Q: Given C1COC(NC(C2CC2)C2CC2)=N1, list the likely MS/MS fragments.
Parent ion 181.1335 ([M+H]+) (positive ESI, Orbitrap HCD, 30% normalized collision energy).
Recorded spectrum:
high (30-100%)	67.054 95.085
mid (5-30%)	55.054 87.055 93.070 99.055 181.134
low (0-5%)	91.054
